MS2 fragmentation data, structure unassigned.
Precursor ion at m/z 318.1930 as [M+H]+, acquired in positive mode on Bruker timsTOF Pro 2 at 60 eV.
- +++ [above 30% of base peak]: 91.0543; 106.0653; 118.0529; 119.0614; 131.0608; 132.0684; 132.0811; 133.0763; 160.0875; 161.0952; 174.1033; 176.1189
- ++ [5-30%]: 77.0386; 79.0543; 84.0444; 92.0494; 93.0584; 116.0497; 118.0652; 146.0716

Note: [M+H]+ assumed; M = 318.1930 - 1.0073 = 317.1857 Da.
Of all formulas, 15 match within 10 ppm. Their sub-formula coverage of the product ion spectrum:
C16H23N5O2 +1.7 ppm, 100%
C13H24FN5O3 -1.9 ppm, 41%
C14H22F3N5 +9.4 ppm, 75%
C11H21F2N9 -9.7 ppm, 75%
Highest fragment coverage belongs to C16H23N5O2, which deviates by +1.7 ppm and has RDBE 8.
Peak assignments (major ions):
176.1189 C10H14N3+, loss of C6H10N2O2
133.0763 C8H9N2+, loss of C8H15N3O2
132.0684 C8H8N2+, loss of C8H16N3O2
131.0608 C8H7N2+, loss of C8H17N3O2
118.0529 C7H6N2+, loss of C9H18N3O2
Our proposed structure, CC(=O)N1CC(C(=O)N2CCCC2c2ccc(N(C)C)nn2)C1, matches the formula C16H23N5O2.
